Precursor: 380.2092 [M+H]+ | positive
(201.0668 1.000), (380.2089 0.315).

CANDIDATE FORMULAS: C21H25N5O2 (+2.9 ppm), C16H31FN3O4P (-4.5 ppm), C14H30FN7S2 (+8.2 ppm); 42 CHNOPSFCl formulas within 10 ppm
FORMULA: C21H25N5O2
SMILES: CCn1nccc1C1CCN(C(=O)c2ccc3c(c2)[nH]c(=O)n3C2CC2)CC1
INSTRUMENT: Bruker timsTOF Pro 2
COLLISION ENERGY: 20 eV
CCS: 203.7
